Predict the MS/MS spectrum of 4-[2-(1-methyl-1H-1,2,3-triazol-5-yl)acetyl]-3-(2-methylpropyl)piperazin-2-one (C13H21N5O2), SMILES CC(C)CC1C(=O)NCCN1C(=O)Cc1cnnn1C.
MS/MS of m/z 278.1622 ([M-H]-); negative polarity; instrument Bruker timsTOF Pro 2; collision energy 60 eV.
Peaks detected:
79.0062 999
94.0299 31
94.0400 146
95.0234 87
108.0209 48
119.0372 33
121.0512 29
122.0362 776
123.0198 45
126.0926 163
191.0602 26
CCS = 170.7
